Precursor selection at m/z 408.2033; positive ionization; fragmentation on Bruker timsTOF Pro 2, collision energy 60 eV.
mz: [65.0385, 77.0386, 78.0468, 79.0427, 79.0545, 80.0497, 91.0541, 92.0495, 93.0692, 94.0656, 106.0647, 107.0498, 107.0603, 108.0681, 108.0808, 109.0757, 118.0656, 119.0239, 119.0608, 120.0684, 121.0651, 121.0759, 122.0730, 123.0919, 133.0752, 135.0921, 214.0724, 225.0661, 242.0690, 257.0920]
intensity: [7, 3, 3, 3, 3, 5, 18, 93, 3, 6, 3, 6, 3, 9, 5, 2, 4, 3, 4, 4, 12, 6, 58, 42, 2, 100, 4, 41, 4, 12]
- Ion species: [M+H]+
- What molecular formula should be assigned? C22H25N5O3
- Write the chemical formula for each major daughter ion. 135.0921 C8H11N2+, 122.0730 C6H8N3+, 92.0495 C6H6N+
- The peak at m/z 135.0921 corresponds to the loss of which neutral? C14H15N3O3
- Structure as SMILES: COc1cc(C)ccc1Oc1ccc(NC(=O)NCc2cccnc2N(C)C)cn1
